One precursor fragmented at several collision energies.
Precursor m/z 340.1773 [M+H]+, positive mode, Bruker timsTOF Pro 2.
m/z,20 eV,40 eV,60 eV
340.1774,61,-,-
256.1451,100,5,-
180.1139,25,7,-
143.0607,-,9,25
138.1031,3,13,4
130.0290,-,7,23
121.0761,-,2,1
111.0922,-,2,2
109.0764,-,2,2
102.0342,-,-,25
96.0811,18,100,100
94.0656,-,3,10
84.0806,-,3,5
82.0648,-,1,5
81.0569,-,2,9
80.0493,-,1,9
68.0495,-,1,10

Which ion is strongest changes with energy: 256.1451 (C15H18N3O+) at the low end, 96.0811 (C6H10N+) at the high end.
{"fragments": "256.1451 C15H18N3O+, 180.1139 C9H14N3O+, 143.0607 C9H7N2+, 138.1031 C7H12N3+, 130.0290 C8H4NO+, 102.0342 C7H4N+, 96.0811 C6H10N+, 94.0656 C6H8N+", "formula": "C18H21N5O2", "smiles": "Cc1nc(CN2CCCC(N(C)C(=O)c3ccc(C#N)cc3)C2)no1"}
